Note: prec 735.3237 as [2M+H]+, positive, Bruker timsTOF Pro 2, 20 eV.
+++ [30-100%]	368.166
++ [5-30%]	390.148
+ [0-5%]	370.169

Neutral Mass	367.1584
Formula	C22H22FNO3
Fragments	368.166 C22H23FNO3+
Rdbe	12
